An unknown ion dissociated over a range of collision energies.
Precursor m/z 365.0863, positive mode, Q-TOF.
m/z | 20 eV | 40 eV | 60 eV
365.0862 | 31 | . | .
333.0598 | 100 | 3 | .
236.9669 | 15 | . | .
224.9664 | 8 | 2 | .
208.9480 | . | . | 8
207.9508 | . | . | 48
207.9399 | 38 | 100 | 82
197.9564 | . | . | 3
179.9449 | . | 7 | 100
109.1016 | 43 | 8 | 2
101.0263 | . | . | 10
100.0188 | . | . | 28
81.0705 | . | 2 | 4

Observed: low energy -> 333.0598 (C16H18BrN2O+) base peak; high energy -> 179.9449 (C7H3BrN+) base peak.
adduct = [M+H]+
fragments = 333.0598 C16H18BrN2O+, 236.9669 C9H6BrN2O+, 207.9508 C9H5BrO+, 207.9399 C8H3BrNO+, 179.9449 C7H3BrN+, 109.1016 C8H13+, 100.0188 C7H2N+
formula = C17H21BrN2O2
smiles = CCCC1(COC)CCCN1C(=O)c1cccc(C#N)c1Br
